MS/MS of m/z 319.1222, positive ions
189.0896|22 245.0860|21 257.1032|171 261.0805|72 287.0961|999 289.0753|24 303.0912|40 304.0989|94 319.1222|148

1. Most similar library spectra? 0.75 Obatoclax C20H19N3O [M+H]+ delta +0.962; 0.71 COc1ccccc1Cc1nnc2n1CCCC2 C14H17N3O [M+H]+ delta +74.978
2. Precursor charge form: [M+H]+
3. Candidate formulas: C15H18N4O2S (-0.4 ppm), C13H12F2N8 (-1.2 ppm), C12H16F2N4O4 (+3.0 ppm), C10H18F4N4OS (+3.7 ppm), C12H24F2O3S2 (+4.5 ppm); 29 CHNOPSFCl formulas within 5 ppm
4. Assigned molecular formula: C15H18N4O2S
5. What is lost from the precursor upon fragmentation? CH3 (a methyl radical) to 304.0989; CH4O (methanol) to 287.0961
6. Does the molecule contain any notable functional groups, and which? amide; methoxy; aniline nitrogen; thioether; benzene ring; pyrimidine
7. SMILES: COc1ccc(NC(C)=O)cc1Nc1nc(SC)ncc1C
8. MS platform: Orbitrap ID-X
9. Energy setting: NCE 45%
